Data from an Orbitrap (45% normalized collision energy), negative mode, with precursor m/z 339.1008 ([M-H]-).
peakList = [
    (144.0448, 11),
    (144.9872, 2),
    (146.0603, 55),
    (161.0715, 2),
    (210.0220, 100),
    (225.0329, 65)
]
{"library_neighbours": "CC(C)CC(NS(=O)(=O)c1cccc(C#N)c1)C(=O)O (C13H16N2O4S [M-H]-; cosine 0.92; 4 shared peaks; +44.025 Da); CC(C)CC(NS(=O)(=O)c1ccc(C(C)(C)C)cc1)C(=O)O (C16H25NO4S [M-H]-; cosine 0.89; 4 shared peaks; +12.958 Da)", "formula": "C15H20N2O5S", "fragments": "225.0329 C9H9N2O3S-; 210.0220 C9H8NO3S-; 146.0603 C9H8NO-", "groups": "carboxylic acid; lactam; sulfonamide; benzene ring", "smiles": "CCCCC(NS(=O)(=O)c1ccc2c(c1)CCC(=O)N2)C(=O)O"}
